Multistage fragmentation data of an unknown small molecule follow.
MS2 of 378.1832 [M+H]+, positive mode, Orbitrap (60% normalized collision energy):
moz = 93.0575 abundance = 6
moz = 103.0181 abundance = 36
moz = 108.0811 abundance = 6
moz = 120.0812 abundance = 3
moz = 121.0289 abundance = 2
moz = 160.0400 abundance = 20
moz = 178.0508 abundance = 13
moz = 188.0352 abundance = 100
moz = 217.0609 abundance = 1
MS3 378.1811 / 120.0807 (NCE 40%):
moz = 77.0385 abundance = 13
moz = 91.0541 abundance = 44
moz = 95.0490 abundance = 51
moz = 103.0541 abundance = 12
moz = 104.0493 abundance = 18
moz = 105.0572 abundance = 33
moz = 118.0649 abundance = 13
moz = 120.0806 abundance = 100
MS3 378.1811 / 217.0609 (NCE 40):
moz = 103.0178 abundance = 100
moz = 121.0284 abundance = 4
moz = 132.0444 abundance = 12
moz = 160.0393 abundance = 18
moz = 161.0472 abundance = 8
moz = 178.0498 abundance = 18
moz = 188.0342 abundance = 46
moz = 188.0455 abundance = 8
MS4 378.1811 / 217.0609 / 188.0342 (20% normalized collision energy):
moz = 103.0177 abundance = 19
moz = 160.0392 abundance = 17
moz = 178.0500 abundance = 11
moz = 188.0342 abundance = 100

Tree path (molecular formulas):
C22H24N3O3+, minus C14H14N2O3 gives C8H10N+
C22H24N3O3+, minus C11H15N gives C11H9N2O3+, minus CH3N gives C10H6NO3+
What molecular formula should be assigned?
C22H23N3O3
Q: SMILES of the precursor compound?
CN1C(=O)c2ccc(C(=O)N3CCC(N(C)c4ccccc4)CC3)cc2C1=O
